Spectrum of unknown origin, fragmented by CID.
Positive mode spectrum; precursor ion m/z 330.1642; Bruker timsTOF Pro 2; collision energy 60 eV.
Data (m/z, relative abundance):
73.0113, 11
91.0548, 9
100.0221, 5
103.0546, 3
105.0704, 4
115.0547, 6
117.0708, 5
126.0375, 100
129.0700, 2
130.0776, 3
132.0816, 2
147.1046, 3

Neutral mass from [M+H]+: 330.1642 - 1.0073 = 329.1569 Da.
Elemental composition C18H23N3OS (+2.2 ppm, RDBE 9), picked from 39 formulas within 10 ppm.
Can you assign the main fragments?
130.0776 C10H10+, loss of C8H14N3OS
126.0375 C6H8NS+, loss of C12H16N2O
105.0704 C8H9+, loss of C10H15N3OS
100.0221 C4H6NS+, loss of C14H18N2O
91.0548 C7H7+, loss of C11H17N3OS
The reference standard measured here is 3-(2,2-dimethyl-1-phenylcyclopropyl)-1-[1-(4-methyl-1,3-thiazol-2-yl)ethyl]urea, C18H23N3OS, Cc1csc(C(C)NC(=O)NC2(c3ccccc3)CC2(C)C)n1.
